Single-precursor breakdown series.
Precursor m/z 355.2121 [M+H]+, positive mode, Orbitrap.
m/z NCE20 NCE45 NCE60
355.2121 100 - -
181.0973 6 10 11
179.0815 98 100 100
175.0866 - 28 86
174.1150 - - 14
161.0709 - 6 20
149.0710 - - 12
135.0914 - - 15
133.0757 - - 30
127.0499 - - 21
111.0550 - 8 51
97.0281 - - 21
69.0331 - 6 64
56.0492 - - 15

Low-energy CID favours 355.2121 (C20H27N4O2+), whereas high-energy CID favours 179.0815 (C9H11N2O2+).
fragments	181.0973 C9H13N2O2+, 179.0815 C9H11N2O2+, 175.0866 C10H11N2O+, 174.1150 C11H14N2+, 161.0709 C9H9N2O+, 149.0710 C8H9N2O+, 135.0914 C8H11N2+, 133.0757 C8H9N2+
formula	C20H26N4O2
smiles	Cn1ccnc1C1OCCC1C(=O)N1CCCN(c2ccccc2)CC1
